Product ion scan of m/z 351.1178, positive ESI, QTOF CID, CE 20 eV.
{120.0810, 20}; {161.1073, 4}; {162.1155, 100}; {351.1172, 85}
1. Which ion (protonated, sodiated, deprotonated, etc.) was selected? [M+H]+
2. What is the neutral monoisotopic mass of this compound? 350.1100
3. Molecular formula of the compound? C17H19FN2O3S
4. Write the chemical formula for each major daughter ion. 162.1155 C10H14N2+; 161.1073 C10H13N2+; 120.0810 C8H10N+
5. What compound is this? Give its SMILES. COc1ccc(F)cc1S(=O)(=O)N1CCN(c2ccccc2)CC1
6. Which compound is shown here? 1-(5-fluoro-2-methoxybenzenesulfonyl)-4-phenylpiperazine
